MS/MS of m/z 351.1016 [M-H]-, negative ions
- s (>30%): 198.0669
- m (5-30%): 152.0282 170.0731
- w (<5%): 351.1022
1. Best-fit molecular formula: C19H17ClN4O
2. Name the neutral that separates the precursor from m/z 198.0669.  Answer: C8H8ClN
3. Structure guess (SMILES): Cn1c(CC(=O)N2CCc3ccc(Cl)cc32)nnc1-c1ccccc1
4. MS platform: Bruker timsTOF Pro 2
5. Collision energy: 20 eV
6. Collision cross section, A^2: 190.3
